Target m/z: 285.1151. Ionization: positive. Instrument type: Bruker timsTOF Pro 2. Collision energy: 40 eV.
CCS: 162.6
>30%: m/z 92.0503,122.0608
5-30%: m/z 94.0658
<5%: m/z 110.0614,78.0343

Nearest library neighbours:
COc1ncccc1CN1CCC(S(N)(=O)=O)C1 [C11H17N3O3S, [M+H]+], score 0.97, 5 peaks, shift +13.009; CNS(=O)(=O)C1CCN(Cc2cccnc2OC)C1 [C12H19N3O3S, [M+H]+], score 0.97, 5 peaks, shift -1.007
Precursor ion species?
[M+H]+
What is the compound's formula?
C15H13FN4O
Degree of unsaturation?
11
Functional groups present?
methoxy, benzene ring, pyridine, pyrimidine, aryl fluoride
In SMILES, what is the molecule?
COc1ncccc1CNc1ncnc2c(F)cccc12
